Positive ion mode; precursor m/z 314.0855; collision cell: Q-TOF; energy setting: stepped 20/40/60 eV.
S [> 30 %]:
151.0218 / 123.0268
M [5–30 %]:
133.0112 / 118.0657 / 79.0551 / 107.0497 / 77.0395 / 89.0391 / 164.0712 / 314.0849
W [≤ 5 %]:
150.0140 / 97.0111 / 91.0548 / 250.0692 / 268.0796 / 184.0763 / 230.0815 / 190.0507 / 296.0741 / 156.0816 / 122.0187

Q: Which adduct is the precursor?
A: [M+H]+
Q: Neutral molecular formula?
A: C17H15NO3S
Q: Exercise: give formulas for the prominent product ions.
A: 151.0218 C8H7OS+, 133.0112 C8H5S+, 123.0268 C7H7S+
Q: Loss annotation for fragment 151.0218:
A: C9H9NO2
Q: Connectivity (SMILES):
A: C1C(C(=O)N2CC(C(=O)O)c3ccccc32)C1c1ccsc1
